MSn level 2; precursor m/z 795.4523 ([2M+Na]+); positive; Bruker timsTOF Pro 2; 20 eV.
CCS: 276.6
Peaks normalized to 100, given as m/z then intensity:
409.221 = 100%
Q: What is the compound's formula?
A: C21H30N4O3
